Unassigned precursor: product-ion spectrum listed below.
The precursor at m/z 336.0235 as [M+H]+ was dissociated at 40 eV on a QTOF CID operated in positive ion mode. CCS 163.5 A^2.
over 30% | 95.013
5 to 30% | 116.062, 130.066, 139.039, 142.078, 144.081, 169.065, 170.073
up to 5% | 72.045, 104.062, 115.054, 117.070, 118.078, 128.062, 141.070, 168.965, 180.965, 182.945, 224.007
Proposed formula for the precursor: C15H15BrNO3+. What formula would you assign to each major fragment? 139.039 C7H7O3+, 130.066 C9H8N+, 95.013 C5H3O2+. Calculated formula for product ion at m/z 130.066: C9H8N+. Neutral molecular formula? C15H14BrNO3. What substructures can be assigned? amide; benzene ring; morpholine; furan; aryl bromide. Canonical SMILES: O=C(c1ccco1)N1CCOC(c2ccccc2Br)C1.
